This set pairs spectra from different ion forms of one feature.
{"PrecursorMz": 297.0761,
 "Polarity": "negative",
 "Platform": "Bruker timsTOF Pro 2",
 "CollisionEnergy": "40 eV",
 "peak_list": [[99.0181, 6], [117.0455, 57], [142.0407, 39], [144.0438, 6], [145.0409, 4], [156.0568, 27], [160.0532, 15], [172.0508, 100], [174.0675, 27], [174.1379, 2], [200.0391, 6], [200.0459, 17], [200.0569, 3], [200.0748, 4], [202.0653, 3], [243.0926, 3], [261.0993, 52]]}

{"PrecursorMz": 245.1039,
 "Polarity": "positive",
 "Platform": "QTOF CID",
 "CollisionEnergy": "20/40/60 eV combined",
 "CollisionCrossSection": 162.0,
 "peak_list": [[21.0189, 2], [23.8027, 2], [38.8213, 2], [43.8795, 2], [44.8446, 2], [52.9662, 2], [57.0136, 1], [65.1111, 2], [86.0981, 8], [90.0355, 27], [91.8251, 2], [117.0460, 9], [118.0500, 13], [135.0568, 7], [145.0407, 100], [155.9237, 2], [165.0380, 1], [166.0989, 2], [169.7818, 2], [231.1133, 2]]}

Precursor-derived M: 262.1067 from 297.0761 as [M+Cl]-, 262.1072 from 245.1039 as [M+H-H2O]+.
Top-ranked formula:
C12H14N4O3
Major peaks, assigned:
from the [M+Cl]- precursor, 261.0993 C12H13N4O3-; 174.0675 C9H8N3O-; 172.0508 C9H6N3O-; 142.0407 C8H4N3-; 117.0455 C7H5N2-
Give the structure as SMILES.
O=C(CNC(=O)c1ccc2[nH]ncc2c1)NCCO
